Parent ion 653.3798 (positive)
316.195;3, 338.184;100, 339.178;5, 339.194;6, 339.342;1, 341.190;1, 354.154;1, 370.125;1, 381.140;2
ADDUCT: [2M+Na]+
FORMULA: C18H25N3O2
FRAGMENTS: 338.184 C18H25N3NaO2+
INSTRUMENT: Bruker timsTOF Pro 2
COLLISION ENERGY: 20 eV
CCS: 260.4
